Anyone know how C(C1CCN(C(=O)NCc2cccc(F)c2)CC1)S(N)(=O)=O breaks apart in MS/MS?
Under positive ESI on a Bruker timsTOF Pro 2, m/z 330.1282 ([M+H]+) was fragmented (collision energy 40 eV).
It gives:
m/z: 69.070, I: 3, assignment: C5H9+; m/z: 70.065, I: 5, assignment: C4H8N+; m/z: 79.055, I: 4, assignment: C6H7+; m/z: 81.070, I: 12, assignment: C6H9+; m/z: 82.065, I: 10, assignment: C5H8N+; m/z: 95.049, I: 5, assignment: C6H7O+; m/z: 96.081, I: 4, assignment: C6H10N+; m/z: 98.097, I: 100, assignment: C6H12N+; m/z: 106.065, I: 3, assignment: C7H8N+; m/z: 109.045, I: 30, assignment: C7H6F+; m/z: 114.055, I: 7; m/z: 114.091, I: 3, assignment: C6H12NO+; m/z: 124.076, I: 7; m/z: 162.058, I: 25, assignment: C6H12NO2S+; m/z: 179.085, I: 41; m/z: 181.081, I: 3; m/z: 191.062, I: 2, assignment: C10H8FN2O+
CCS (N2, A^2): 171.8
